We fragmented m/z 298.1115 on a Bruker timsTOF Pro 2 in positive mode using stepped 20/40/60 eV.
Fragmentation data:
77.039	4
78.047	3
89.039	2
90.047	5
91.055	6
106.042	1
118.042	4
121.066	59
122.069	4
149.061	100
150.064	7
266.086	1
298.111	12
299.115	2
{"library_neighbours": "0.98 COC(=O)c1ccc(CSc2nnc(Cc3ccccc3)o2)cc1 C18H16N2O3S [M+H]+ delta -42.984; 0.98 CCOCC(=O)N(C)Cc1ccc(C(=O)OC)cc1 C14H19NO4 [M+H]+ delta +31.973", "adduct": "[M+H]+", "neutral_mass": "297.1035", "candidate_formulas": "C14H17ClFN3O (-0.7 ppm), C15H15N5S (-2.0 ppm), C14H19NO4S (+2.5 ppm), C11H18ClF2N3O2 (-4.5 ppm), C9H20ClN5O2S (+5.4 ppm); 30 CHNOPSFCl formulas within 10 ppm", "formula": "C14H19NO4S", "fragments": "149.061 C9H9O2+, 121.066 C8H9O+, 118.042 C8H6O+, 91.055 C7H7+, 90.047 C7H6+, 77.039 C6H5+", "smiles": "COC(=O)c1ccc(CN(C)C2CCS(=O)(=O)C2)cc1", "name": "methyl 4-{[(1,1-dioxo-1lambda6-thiolan-3-yl)(methyl)amino]methyl}benzoate"}
